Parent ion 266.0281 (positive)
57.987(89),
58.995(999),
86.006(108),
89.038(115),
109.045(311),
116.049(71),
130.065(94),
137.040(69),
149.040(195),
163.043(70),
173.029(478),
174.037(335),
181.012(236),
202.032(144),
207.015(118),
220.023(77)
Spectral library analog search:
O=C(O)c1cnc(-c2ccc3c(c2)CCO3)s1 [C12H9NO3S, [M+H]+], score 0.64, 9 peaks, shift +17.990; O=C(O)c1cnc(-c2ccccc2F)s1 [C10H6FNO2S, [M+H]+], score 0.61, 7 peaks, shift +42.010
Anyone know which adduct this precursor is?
[M+H]+
Neutral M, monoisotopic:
265.0209
What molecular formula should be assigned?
C12H8FNO3S
Interpreted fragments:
174.037 C10H8NS+, 173.029 C10H7NS+, 109.045 C7H6F+
What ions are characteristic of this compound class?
109.045 = fluorobenzyl
Structure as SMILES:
O=C(O)c1cnc(C=Cc2ccc(O)c(F)c2)s1
Which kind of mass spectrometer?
Orbitrap ID-X
Which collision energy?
NCE 60%
